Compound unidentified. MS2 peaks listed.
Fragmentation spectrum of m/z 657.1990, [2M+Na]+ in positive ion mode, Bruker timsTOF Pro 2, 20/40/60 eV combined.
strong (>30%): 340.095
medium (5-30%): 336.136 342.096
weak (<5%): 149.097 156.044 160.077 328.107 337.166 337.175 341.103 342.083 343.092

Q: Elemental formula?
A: C12H19N3O5S
Q: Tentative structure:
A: COCCn1cc(S(=O)(=O)N2CCCCC2C(=O)O)cn1
